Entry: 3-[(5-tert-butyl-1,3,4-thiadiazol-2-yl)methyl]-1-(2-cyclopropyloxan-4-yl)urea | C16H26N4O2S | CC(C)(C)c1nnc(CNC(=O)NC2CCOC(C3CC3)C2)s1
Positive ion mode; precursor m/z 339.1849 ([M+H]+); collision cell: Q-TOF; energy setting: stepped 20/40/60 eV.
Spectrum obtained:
strong (>30%): 77.039 79.054 91.055 107.086 143.064 172.091 198.070 215.097 339.186
medium (5-30%): 74.060 81.070 83.049 87.001 93.070 105.070 125.096 127.058 155.064 173.071
CCS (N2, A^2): 185.1
